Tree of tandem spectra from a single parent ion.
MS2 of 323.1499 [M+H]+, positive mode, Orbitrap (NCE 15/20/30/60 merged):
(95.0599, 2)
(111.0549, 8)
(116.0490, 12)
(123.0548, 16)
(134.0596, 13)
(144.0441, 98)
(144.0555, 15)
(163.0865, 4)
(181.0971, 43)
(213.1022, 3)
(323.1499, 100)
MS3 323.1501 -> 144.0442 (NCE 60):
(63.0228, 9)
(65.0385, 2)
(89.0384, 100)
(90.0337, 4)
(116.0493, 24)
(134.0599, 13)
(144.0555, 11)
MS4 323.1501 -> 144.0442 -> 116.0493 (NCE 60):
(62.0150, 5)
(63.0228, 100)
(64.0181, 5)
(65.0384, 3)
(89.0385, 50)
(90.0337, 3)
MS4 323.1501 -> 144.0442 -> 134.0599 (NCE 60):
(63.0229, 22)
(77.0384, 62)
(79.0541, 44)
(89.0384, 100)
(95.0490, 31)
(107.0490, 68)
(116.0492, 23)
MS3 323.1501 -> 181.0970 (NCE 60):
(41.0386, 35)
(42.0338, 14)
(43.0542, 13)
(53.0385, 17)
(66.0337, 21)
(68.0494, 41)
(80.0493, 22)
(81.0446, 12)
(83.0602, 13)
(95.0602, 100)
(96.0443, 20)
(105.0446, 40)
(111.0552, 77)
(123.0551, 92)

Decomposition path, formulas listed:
C18H19N4O2+ -(C9H13N3O)-> C9H6NO+ -(CO)-> C8H6N+
FORMULA	C18H18N4O2
SMILES	Cc1ccc(=O)n(CC2CN(C(=O)c3ccc4cc[nH]c4c3)C2)n1
